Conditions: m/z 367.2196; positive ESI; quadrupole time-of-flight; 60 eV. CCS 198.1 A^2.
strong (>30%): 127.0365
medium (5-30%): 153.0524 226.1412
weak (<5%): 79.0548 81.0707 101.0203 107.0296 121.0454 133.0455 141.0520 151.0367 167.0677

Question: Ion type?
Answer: [M+H]+
Question: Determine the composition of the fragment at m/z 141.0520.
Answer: C8H7F2+
Question: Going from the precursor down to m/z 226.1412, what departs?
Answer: C7H11NO2
Question: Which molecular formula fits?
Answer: C20H28F2N2O2
Question: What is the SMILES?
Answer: C(=O)(NC1CCC(O)CC1)N1CCC(CCc2ccc(F)cc2F)CC1
